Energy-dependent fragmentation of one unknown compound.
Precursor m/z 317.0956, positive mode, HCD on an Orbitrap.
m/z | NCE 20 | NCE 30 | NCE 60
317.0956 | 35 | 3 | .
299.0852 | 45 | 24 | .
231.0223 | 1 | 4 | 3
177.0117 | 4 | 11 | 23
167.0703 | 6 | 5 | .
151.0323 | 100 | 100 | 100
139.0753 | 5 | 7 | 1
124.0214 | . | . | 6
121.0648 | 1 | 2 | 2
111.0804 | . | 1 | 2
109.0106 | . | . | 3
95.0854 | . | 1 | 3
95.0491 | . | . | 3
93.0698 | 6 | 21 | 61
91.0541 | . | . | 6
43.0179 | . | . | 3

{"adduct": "[M+H]+", "fragments": "299.0852 C16H15N2O2S+; 177.0117 C8H5N2OS+; 151.0323 C7H7N2S+; 93.0698 C7H9+", "formula": "C16H16N2O3S", "smiles": "CC1=CCC(C(=O)O)C(C(=O)Nc2nc3ccccc3s2)C1"}
